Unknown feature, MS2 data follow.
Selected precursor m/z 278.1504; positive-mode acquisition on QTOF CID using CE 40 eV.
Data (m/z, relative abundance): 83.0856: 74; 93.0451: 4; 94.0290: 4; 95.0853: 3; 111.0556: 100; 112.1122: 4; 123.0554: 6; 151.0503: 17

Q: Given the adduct [M+H]+, what is the neutral mass? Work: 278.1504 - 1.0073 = 277.1431 Da.
10 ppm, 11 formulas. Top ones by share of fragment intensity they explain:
C14H19N3O3 +1.7 ppm, 100%
C11H20FN3O4 -2.4 ppm, 86%
C9H20ClN7O +4.8 ppm, 86%
C8H20N7O2P +5.5 ppm, 92%
We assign C14H19N3O3, which fits the MS/MS peaks best (+1.7 ppm; RDBE = 7).
My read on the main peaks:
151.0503 C7H7N2O2+, loss of C7H13NO
123.0554 C6H7N2O+, loss of C8H13NO2
112.1122 C7H14N+, loss of C7H6N2O3
111.0556 C5H7N2O+, loss of C9H13NO2
83.0856 C6H11+, loss of C8H9N3O3
Pretty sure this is 2-(cyclohexylformamido)-N-(3-hydroxypyridin-2-yl)acetamide, C14H19N3O3, SMILES O=C(CNC(=O)C1CCCCC1)Nc1ncccc1O.
